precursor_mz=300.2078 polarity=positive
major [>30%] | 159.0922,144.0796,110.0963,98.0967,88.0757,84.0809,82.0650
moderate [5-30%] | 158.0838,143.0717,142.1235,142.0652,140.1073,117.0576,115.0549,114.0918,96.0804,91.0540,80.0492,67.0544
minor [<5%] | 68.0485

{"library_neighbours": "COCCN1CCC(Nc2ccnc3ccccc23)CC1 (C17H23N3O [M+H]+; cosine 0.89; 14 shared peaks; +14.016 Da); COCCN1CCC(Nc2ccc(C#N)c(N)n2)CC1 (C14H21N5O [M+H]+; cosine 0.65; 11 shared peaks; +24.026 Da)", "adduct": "[M+H]+", "formula": "C18H25N3O", "fragments": "159.0922 C10H11N2+; 144.0796 C10H10N+; 142.1235 C8H16NO+; 110.0963 C7H12N+; 98.0967 C6H12N+; 88.0757 C4H10NO+; 84.0809 C5H10N+; 82.0650 C5H8N+", "diagnostic_ions": "84.0809 = tetrahydropyridinium (piperidine type)", "rdbe": "8", "groups": "methoxy, tertiary amine, benzene ring, pyridine, piperidine", "smiles": "COCCN1CCC(Nc2ccnc3ccc(C)cc23)CC1", "name": "N-[1-(2-methoxyethyl)piperidin-4-yl]-6-methylquinolin-4-amine", "instrument": "Bruker timsTOF Pro 2", "collision_energy": "60 eV", "ccs": "171.0"}
